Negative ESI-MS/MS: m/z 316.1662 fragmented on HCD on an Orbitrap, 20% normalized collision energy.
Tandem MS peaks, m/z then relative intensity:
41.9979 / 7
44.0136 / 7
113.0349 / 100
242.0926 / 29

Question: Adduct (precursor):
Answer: [M-H]-
Question: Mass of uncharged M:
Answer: 317.1739
Question: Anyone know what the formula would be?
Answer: C17H23N3O3
Question: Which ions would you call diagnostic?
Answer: 41.9979 = cyanate
Question: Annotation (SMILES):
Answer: CNC(=O)C(Cc1c[nH]c2ccccc12)NC(=O)OC(C)(C)C
